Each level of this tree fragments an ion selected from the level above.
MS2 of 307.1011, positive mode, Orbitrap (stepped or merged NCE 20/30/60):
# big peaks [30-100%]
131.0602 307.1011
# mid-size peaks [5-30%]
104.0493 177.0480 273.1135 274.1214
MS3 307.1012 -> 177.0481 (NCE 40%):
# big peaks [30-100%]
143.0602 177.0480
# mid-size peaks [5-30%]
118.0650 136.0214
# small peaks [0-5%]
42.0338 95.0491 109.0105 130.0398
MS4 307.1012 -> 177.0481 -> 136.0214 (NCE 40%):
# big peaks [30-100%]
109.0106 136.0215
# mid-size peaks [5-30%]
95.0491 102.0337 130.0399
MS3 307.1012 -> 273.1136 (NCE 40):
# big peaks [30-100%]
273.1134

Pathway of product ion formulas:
C17H15N4S+ -(C8H6N2)-> C9H9N2S+ -(C2H3N)-> C7H6NS+
C17H15N4S+ -(H2S)-> C17H13N4+
Which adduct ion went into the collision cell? [M+H]+
Formula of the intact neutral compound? C17H14N4S
Name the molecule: 4-(1H-Benzoimidazol-2-ylmethylsulfanyl)-2-methyl-quinazoline
Can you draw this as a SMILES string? C(Sc1nc(C)nc2ccccc12)c1nc2ccccc2[nH]1
